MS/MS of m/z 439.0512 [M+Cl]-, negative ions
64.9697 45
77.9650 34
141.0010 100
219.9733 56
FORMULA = C14H20N4O6S2
GROUPS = ester; amide; imide; methoxy; tertiary amine; sulfonamide; urea
SMILES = COC(=O)c1csc(S(=O)(=O)N2CCN(C(C)C(=O)NC(N)=O)CC2)c1
INSTRUMENT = Orbitrap ID-X
COLLISION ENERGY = NCE 60
